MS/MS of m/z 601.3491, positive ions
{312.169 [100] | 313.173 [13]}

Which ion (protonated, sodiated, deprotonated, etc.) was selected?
[2M+Na]+
What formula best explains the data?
C16H23N3O2
Which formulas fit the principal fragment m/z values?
312.169 C16H23N3NaO2+
Total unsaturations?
7
Which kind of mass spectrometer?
Bruker timsTOF Pro 2
Which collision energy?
60 eV
CCS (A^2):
270.9
